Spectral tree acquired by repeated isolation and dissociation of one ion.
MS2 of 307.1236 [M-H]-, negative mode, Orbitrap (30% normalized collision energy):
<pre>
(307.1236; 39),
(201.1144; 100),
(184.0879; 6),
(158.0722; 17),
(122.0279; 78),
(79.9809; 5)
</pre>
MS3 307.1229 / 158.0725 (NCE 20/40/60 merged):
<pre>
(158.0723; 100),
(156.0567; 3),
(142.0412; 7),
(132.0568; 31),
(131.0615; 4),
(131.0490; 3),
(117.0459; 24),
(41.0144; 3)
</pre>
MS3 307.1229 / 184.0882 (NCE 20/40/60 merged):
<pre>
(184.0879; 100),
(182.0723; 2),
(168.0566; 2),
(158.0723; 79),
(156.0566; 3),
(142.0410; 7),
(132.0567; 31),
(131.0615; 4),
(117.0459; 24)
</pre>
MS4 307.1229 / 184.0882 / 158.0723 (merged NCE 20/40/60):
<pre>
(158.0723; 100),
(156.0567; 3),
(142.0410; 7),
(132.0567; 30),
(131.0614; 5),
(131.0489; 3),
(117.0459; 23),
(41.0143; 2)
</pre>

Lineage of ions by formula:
C14H19N4O2S-, minus C5H11NO2S gives C9H8N3-
C14H19N4O2S-, minus C3H9NO2S gives C11H10N3-, minus C2H2 gives C9H8N3-
Q: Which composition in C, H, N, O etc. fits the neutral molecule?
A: C14H20N4O2S
Q: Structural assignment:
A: O=S(=O)(CCC)N1CCN(c2nc3ccccc3[nH]2)CC1
